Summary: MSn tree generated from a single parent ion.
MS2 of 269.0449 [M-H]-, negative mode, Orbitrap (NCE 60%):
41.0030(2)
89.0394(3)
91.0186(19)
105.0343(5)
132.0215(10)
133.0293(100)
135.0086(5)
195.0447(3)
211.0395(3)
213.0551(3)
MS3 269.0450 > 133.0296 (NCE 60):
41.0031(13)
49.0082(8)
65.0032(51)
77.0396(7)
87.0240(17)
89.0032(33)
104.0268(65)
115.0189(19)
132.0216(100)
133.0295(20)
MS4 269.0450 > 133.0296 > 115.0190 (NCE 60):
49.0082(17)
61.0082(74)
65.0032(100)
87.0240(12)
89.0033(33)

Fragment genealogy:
C15H9O5- -(C7H4O3)-> C8H5O2- -(H2O)-> C8H3O-
1. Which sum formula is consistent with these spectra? C15H10O5
2. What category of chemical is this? Phenylpropanoids and polyketides > Flavonoids > Flavones
3. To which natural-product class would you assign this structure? Shikimates and Phenylpropanoids > Flavonoids
4. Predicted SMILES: O=c1cc(-c2ccc(O)c(O)c2)oc2cc(O)ccc12
5. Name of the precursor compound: 7,3',4'-Trihydroxyflavone
6. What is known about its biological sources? Vicia faba, Trigonella foenum-graecum, Sophora mollis, Baptisia simplicifolia and 23 more
